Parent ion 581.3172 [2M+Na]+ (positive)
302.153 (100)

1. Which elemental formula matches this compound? C16H22FNO2
2. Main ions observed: 302.153 C16H22FNNaO2+
3. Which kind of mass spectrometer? Bruker timsTOF Pro 2
4. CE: 20 eV
5. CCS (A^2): 254.8
